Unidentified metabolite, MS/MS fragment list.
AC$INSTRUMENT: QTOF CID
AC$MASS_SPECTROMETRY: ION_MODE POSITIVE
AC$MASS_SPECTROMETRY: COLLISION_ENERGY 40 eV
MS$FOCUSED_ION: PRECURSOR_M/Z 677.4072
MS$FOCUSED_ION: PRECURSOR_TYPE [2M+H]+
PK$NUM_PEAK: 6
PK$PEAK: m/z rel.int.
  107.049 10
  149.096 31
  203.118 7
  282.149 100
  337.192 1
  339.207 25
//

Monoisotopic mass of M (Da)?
338.1994
Major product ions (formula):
339.207 C21H27N2O2+; 282.149 C18H20NO2+; 203.118 C12H15N2O+; 149.096 C10H13O+; 107.049 C7H7O+
Any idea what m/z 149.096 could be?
C10H13O+
Write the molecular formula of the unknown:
C21H26N2O2
How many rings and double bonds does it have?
10
Substructure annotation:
amide, aniline nitrogen, benzene ring
Elucidated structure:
c1(OCCC)ccc(CNc2cc(C(=O)NC3CC3)ccc2C)cc1
